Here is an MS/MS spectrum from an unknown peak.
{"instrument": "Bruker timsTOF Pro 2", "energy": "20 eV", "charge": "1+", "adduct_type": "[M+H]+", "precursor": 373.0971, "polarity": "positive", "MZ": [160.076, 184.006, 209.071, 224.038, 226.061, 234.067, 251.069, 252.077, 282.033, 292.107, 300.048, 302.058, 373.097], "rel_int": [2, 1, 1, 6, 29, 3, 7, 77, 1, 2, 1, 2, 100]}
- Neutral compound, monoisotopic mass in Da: 372.0892
- Deduce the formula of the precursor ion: C17H17N4O4S+
- Top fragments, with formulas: 252.077 C14H10N3O2+; 234.067 C14H8N3O+; 224.038 C10H10NO3S+
- Give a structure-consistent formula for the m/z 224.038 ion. C10H10NO3S+
- Which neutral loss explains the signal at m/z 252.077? C3H7NO2S
- Proposed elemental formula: C17H16N4O4S
- Degrees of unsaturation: 12
- Which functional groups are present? amide; sulfonamide; benzene ring; imidazole
- Elucidated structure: O=C(Nc1ccc2[nH]c(=O)[nH]c2c1)c1cccc(S(=O)(=O)NC2CC2)c1
